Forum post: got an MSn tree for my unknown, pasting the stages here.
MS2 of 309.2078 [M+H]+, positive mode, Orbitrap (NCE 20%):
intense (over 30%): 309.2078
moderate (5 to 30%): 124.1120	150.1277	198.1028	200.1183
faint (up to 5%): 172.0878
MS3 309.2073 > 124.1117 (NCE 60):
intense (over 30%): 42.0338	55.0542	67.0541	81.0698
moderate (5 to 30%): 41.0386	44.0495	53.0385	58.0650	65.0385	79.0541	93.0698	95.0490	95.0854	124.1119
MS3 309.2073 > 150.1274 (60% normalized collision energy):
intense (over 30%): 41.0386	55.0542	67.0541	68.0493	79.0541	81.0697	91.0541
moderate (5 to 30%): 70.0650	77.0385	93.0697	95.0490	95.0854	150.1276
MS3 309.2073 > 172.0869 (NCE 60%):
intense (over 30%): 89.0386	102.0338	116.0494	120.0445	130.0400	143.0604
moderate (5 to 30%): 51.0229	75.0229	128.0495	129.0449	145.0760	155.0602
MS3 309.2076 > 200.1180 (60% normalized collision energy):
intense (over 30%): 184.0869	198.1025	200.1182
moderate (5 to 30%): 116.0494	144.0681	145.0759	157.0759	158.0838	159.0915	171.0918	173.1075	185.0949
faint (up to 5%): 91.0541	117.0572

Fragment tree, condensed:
C19H25N4+ -(C11H11N3)-> C8H14N+
C19H25N4+ -(C9H9N3)-> C10H16N+
C19H25N4+ -(C9H15N)-> C10H10N3+
C19H25N4+ -(C7H11N)-> C12H14N3+
Question: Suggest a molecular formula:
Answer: C19H24N4
Question: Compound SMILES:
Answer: N#Cc1cc2c(nc1N1CC(N3CC4CCCC4C3)C1)CCC2
